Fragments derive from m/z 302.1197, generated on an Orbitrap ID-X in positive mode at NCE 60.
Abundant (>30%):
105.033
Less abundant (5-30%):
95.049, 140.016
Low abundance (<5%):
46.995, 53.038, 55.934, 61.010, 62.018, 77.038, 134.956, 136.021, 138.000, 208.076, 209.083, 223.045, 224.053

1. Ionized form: [M+H]+
2. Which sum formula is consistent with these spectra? C17H19NO2S
3. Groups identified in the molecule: ketone, alcohol, benzene ring, pyridine
4. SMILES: CC(C)n1cccc(C(O)CC(=O)c2ccccc2)c1=S
